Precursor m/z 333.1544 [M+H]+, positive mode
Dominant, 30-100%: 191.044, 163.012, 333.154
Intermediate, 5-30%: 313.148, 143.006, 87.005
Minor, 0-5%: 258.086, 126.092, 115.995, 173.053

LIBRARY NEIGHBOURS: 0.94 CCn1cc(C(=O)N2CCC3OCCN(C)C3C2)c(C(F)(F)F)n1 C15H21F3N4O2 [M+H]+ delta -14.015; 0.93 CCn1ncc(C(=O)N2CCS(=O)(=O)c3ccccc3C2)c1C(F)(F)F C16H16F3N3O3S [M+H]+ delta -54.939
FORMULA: C14H19F3N4O2
PRECURSOR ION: C14H20F3N4O2+
NEUTRAL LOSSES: FH (hydrogen fluoride) to 313.148
RDBE: 6
SMILES: FC(F)(F)c1nn(CC)cc1C(=O)N1CC2OCCN(C)C2C1
INSTRUMENT: Bruker timsTOF Pro 2
COLLISION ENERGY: stepped 20/40/60 eV
CCS: 177.2
